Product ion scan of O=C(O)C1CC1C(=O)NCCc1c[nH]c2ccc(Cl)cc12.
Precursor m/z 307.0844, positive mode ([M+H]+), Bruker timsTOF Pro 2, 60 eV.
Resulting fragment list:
major (> 30 %): m/z 143.073 [C10H9N+]
moderate (5–30 %): m/z 115.055 [C9H7+] 116.062 117.057 [C8H7N+] 142.066 [C10H8N+] 178.042 [C10H9ClN+]
minor (≤ 5 %): m/z 90.047
Collision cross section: 166.0
